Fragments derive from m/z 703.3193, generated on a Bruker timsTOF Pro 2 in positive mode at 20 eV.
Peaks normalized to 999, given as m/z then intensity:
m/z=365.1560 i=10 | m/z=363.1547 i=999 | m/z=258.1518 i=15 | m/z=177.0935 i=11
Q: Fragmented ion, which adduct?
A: [2M+Na]+
Q: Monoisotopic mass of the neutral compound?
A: 340.1648
Q: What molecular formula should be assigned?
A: C17H20N6O2
Q: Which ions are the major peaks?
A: 363.1547 C17H20N6NaO2+
